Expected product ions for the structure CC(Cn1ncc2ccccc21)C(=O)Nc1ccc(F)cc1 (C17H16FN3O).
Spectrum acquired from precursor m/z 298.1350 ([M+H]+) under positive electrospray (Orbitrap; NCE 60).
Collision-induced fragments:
moz: 131.060; rel: 100; assignment: C8H7N2+ / moz: 69.033; rel: 70; assignment: C4H5O+ / moz: 41.038; rel: 34; assignment: C3H5+ / moz: 103.054; rel: 29 / moz: 152.087; rel: 14; assignment: C9H11FN+ / moz: 122.040; rel: 9; assignment: C7H5FN+ / moz: 104.049; rel: 9; assignment: C7H6N+ / moz: 162.071; rel: 9; assignment: C10H9FN+
